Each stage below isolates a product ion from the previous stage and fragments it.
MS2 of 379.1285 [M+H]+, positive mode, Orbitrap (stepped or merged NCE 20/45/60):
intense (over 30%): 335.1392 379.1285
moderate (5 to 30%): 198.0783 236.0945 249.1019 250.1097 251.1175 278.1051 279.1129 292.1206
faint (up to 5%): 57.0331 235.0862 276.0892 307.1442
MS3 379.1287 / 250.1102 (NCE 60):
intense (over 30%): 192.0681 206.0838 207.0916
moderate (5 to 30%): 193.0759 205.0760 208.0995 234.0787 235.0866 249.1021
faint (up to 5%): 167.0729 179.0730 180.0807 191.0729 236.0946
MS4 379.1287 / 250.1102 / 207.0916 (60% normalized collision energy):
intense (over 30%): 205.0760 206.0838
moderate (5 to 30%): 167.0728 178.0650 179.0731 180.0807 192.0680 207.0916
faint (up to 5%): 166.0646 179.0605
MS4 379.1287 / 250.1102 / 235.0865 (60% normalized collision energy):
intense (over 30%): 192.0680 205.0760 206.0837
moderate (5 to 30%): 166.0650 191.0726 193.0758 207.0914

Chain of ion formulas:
C21H19N2O5+, minus C5H5O4 gives C16H14N2O+, minus C2H3O gives C14H11N2+
C21H19N2O5+, minus C5H5O4 gives C16H14N2O+, minus CH3 gives C15H11N2O+
What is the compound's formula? C21H18N2O5. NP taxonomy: Alkaloids; Tryptophan alkaloids. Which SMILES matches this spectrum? CCC1(O)C(=O)OCc2c1cc1n(c2=O)Cc2cc3cc(OC)ccc3nc2-1. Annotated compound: 10-Methoxycamptothecin. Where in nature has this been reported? Nicotiana tabacum, Camptotheca acuminata.
